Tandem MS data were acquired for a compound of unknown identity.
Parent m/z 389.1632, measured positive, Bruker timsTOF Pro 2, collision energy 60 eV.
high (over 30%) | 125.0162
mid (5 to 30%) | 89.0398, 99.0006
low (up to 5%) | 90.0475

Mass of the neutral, [M+H]+ basis: 389.1632 - 1.0073 = 388.1559 Da
116 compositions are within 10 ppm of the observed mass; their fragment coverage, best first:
C16H22F2N4O5 +0.3 ppm, 100%
C21H25ClN2O3 +1.4 ppm, 100%
C20H25N2O4P +1.9 ppm, 100%
C17H26F2N4S2 -2.0 ppm, 100%
C20H30Cl2O3 -3.3 ppm, 100%
Although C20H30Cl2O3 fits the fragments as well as C21H25ClN2O3 does, the formula is C21H25ClN2O3 (+1.4 ppm, RDBE 10).
Fragments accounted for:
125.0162 C7H6Cl+, loss of C14H20N2O3; chlorobenzyl
89.0398 C7H5+, loss of C14H21ClN2O3
Final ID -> CCN(CC1CCOCC1)C(=O)c1ccc(=O)n(Cc2ccccc2Cl)c1 | C21H25ClN2O3
